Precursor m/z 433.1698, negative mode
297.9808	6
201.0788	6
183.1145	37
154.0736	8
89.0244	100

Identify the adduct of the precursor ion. [M+Cl]-
Possible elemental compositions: C23H27FN2O3 (-0.4 ppm), C24H31O3P (-1.7 ppm), C20H34ClF3S (-4.5 ppm), C21H27ClN6 (+4.6 ppm), C13H28ClF5N6 (+5.0 ppm); 41 CHNOPSFCl formulas within 5 ppm
Suggest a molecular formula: C23H27FN2O3
Assigned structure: CC(O)(CNC(=O)C1CCCN(C(=O)Cc2ccccc2)C1)c1ccc(F)cc1
Instrument: Orbitrap ID-X
Collision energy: NCE 60
